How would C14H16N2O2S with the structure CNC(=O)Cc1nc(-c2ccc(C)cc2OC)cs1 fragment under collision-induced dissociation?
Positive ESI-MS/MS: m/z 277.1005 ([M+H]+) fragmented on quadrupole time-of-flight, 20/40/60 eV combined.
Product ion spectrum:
* (91.055 6%)
* (105.070 11%)
* (132.057 6%)
* (133.065 8%)
* (135.027 9%)
* (145.065 16%)
* (160.076 6%)
* (163.022 15%)
* (164.029 13%)
* (177.037 10%)
* (178.045 18%)
* (205.056 7%)
* (218.064 64%)
* (231.035 7%)
* (246.059 21%)
* (277.101 100%)
